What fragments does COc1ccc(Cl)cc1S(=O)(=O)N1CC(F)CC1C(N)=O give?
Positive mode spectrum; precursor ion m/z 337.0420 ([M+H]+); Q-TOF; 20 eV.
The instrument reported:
mass | intensity | Ion
----- | ----- | -----
292.021 | 100 | C11H12ClFNO3S+
204.973 | 38 | 
337.044 | 3 | C12H15ClFN2O4S+
113.016 | 2 | 
CCS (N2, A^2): 166.1
